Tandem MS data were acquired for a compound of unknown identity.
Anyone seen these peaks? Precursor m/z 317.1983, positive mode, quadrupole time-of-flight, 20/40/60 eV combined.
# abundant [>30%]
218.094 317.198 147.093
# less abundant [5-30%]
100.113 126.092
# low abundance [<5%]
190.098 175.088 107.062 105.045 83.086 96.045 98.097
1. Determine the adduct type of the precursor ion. [M+H]+
2. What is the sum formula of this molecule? C17H24N4O2
3. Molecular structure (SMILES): CCC1CCN(C(=O)NC2CCCN(c3cccnc3)C2=O)C1
